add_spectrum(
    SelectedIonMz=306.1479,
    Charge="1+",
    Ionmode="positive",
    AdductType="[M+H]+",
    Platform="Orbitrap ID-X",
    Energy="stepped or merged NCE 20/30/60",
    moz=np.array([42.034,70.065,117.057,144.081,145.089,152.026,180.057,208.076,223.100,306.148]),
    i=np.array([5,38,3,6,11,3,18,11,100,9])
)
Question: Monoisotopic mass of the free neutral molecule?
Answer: 305.1407
Question: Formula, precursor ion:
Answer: C15H21ClN5+
Question: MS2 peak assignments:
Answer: 223.100 C12H16ClN2+; 208.076 C11H13ClN2+; 180.057 C10H11ClN+; 152.026 C8H7ClN+; 145.089 C10H11N+; 144.081 C10H10N+; 70.065 C4H8N+; 42.034 C2H4N+
Question: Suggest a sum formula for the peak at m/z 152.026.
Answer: C8H7ClN+
Question: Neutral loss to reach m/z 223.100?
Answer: C3H5N3
Question: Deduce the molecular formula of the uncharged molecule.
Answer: C15H20ClN5
Question: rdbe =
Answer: 8
Question: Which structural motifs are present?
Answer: tertiary amine, aniline nitrogen, benzene ring, piperazine, aryl chloride
Question: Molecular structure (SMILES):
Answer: Cc1ccc(Cl)cc1N1CCN(Cc2nncn2C)CC1
